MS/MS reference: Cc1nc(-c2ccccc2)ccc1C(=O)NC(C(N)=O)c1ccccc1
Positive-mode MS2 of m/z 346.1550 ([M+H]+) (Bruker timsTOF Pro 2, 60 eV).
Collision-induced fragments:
strong (>30%): 141.070 167.073 [C12H9N+] 168.081 [C12H10N+]
medium (5-30%): 115.055 153.057 [C11H7N+] 196.076 [C13H10NO+]
weak (<5%): 104.050 [C7H6N+] 128.062 151.055 [C12H7+]
